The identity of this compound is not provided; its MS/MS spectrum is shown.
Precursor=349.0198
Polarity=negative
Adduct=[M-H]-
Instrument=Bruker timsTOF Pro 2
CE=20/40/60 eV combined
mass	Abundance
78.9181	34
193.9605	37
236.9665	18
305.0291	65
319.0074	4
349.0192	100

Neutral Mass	350.0266
Precursor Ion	C15H14BrN2O3-
Fragments	305.0291 C14H14BrN2O-, 193.9605 C8H5BrN-, 78.9181 Br-
Neutral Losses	CO2 (carbon dioxide) to 305.0291
Diagnostic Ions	78.9181 = bromide
Formula	C15H15BrN2O3
Rdbe	9
Groups	carboxylic acid, amide, benzene ring, indole, pyrrolidine, aryl bromide
Smiles	CC1(C(=O)O)CCN(C(=O)c2cc3cc(Br)ccc3[nH]2)C1
